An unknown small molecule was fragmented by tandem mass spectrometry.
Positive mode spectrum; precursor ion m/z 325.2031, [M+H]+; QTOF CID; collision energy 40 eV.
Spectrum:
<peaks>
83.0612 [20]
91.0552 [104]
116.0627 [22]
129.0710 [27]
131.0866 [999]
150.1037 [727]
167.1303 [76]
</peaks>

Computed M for [M+H]+: 325.2031 - 1.0073 = 324.1958
The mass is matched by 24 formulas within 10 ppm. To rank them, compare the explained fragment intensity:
C16H25FN4O2 -1.0 ppm, 100%
C19H24N4O +2.5 ppm, 100%
C17H29N2O2P -2.6 ppm, 100%
C12H21FN10 +7.3 ppm, 100%
C16H28N4OS -7.9 ppm, 100%
Both C19H24N4O and C12H21FN10 annotate the same product ions, yet the formula is C19H24N4O (+2.5 ppm, RDBE 10).
Candidate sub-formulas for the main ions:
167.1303 C8H15N4+, loss of C11H10O
150.1037 C8H12N3+, loss of C11H13NO
131.0866 C10H11+, loss of C9H14N4O
91.0552 C7H7+, loss of C12H18N4O; benzyl/tropylium
Which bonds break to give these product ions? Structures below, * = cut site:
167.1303 *NC1CCCn2nc(CC)nc21
150.1037 *C1CCCn2nc(CC)nc21
131.0866 *C1CCCc2ccccc21
91.0552 *Cc1ccccc1*
Output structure CCc1nc2n(n1)CCCC2NC(=O)C1CCCc2ccccc21, formula C19H24N4O.
